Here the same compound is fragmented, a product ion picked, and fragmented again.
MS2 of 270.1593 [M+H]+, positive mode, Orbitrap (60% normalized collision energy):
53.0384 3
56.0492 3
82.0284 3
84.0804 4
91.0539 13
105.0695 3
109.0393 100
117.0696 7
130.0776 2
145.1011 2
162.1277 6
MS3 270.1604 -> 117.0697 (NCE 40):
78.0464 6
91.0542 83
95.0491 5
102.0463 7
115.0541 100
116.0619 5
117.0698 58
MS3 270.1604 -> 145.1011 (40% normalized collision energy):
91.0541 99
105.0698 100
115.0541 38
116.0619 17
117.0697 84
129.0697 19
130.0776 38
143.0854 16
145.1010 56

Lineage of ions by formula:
C16H20N3O+ -(C7H11N3O)-> C9H9+
C16H20N3O+ -(C5H7N3O)-> C11H13+
1. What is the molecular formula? C16H19N3O
2. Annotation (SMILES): c1ccccc1C1CCN(C(=O)c2cn[nH]c2C)CC1
